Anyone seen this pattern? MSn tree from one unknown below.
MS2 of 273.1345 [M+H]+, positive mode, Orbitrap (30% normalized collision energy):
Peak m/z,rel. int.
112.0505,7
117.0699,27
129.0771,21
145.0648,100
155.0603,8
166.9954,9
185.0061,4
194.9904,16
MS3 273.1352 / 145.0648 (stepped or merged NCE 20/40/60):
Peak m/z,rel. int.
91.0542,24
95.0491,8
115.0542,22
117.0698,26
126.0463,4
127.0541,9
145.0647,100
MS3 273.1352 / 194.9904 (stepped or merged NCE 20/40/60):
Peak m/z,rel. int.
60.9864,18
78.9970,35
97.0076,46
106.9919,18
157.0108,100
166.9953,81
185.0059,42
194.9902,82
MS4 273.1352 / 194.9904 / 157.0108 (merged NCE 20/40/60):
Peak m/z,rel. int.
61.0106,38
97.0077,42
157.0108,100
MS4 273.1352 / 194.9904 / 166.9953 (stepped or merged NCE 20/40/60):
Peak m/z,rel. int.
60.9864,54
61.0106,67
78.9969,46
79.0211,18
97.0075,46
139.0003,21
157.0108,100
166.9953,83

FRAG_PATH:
C14H17N4O2+, minus C4H8N4O gives C10H9O+
FORMULA	C14H16N4O2
SMILES	O=C(NCCc1n[nH]c(=O)[nH]1)C1CC1c1ccccc1
